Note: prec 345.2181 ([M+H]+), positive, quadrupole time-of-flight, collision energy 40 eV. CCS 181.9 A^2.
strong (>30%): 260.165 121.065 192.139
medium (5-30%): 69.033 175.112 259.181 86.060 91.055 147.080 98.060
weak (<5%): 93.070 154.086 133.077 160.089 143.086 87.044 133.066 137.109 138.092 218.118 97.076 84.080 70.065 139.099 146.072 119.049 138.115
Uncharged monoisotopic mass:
344.2100
Which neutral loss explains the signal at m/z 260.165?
C4H7NO
Informative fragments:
91.055 = benzyl/tropylium
Formula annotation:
C20H28N2O3
Structural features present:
amide, methoxy, benzene ring, pyrrolidine
SMILES:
COc1ccccc1CC1CCCN1C(=O)CCCNC(=O)C1CC1
